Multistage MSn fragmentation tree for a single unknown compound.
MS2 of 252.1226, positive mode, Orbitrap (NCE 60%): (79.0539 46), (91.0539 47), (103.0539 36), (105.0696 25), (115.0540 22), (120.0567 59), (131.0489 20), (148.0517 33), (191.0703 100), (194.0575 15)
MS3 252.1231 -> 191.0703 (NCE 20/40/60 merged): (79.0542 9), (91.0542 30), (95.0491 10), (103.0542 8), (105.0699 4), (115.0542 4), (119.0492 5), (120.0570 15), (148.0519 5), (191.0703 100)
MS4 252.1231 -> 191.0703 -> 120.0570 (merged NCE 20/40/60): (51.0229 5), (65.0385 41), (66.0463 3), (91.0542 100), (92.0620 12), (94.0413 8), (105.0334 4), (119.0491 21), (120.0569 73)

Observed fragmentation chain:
C13H18NO4+ -(C2H7NO)-> C11H11O3+ -(C3H3O2)-> C8H8O+
{"adduct": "[M+H]+", "formula": "C13H17NO4", "smiles": "C(=C)Cc1cc(OC)c(O)c(C(=O)NCCO)c1", "name": "Alibendol"}
